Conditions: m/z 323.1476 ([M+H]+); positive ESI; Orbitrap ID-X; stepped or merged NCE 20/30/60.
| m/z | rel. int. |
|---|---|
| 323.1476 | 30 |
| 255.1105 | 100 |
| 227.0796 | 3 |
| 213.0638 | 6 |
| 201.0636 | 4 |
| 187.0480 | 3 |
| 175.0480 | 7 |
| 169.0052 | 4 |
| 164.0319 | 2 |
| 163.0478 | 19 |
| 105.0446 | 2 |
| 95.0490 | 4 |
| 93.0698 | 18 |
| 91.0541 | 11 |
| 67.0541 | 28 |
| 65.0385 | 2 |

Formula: C16H17F3N4
Groups: pyridine, piperidine, pyrrolidine, pyrazole, trifluoromethyl
Smiles: FC(F)(F)c1ccnc(N2C3CCC2CC(n2cccn2)C3)c1
